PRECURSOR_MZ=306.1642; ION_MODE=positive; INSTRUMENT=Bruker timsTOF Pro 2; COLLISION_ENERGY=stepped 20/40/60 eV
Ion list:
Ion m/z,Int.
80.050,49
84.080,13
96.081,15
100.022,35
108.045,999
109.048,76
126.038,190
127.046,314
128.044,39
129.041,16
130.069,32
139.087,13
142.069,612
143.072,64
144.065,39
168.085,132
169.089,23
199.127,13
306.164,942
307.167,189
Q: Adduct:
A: [M+H]+
Q: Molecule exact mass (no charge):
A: 305.1562
Q: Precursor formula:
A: C16H24N3OS+
Q: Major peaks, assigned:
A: 142.069 C7H12NS+, 127.046 C6H9NS+, 108.045 C6H6NO+
Q: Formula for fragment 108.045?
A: C6H6NO+
Q: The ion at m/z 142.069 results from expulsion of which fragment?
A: C9H12N2O
Q: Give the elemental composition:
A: C16H23N3OS
Q: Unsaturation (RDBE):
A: 7
Q: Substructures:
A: amide; thiazole
Q: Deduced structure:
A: C(C)(c1sc(C(C)C)nc1C)N(C)C(=O)c1cc[nH]c1C
